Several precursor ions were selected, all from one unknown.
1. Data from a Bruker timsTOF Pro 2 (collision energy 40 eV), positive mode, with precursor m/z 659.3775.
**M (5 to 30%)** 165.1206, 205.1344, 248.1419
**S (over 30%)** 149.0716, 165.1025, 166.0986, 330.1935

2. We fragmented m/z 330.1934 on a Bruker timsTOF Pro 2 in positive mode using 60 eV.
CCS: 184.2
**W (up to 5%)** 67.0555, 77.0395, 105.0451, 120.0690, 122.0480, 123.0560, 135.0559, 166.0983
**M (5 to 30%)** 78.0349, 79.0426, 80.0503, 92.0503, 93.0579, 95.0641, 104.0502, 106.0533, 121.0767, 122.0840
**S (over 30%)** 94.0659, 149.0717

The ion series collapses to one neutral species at 329.1851 from 659.3775 as [2M+H]+; 329.1861 from 330.1934 as [M+H]+.
FORMULA: C17H23N5O2
FRAGMENTS: from the [M+H]+ precursor, 149.0717 C8H9N2O+, 121.0767 C7H9N2+, 106.0533 C6H6N2+, 93.0579 C6H7N+, 79.0426 C5H5N+
SMILES: CN(C)c1ccc(C(=O)NC2CCCOC2c2cnn(C)c2)cn1
